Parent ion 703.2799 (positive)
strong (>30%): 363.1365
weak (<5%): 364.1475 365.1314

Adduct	[2M+Na]+
Formula	C16H24N2O4S
Instrument	Bruker timsTOF Pro 2
Collision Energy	60 eV
Ccs	267.6
